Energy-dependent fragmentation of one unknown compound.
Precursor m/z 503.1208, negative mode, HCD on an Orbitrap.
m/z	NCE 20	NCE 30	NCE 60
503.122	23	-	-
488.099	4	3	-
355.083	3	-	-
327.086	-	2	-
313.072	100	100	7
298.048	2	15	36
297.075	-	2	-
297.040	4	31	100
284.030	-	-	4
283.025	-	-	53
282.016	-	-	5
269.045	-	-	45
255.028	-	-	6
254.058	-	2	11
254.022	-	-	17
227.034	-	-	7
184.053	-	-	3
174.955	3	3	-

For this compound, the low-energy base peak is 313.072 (C17H13O6-) and the high-energy base peak is 297.040 (C16H9O6-).
adduct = [M-H]-
fragments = 313.072 C17H13O6-; 298.048 C16H10O6-; 297.040 C16H9O6-; 269.045 C15H9O5-; 254.058 C15H10O4-
formula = C24H24O12
np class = Shikimates and Phenylpropanoids > Flavonoids
smiles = COC(=O)C1OC(Oc2cc3oc(-c4ccc(OC)cc4)cc(=O)c3c(O)c2OC)C(O)C(O)C1O
name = Comanthosid A
reported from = Comanthosphace japonica
